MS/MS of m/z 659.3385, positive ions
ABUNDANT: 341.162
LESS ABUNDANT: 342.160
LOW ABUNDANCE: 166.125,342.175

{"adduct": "[2M+Na]+", "neutral_mass": "318.1744", "formula": "C18H23FN2O2", "precursor_ion": "C36H46F2N4NaO4+", "smiles": "O=C(NC1CC1c1cccc(F)c1)NC1CCCC2OCCC12", "name": "3-[2-(3-fluorophenyl)cyclopropyl]-1-(octahydro-1-benzofuran-4-yl)urea", "instrument": "Bruker timsTOF Pro 2", "collision_energy": "40 eV", "ccs": "252.8"}
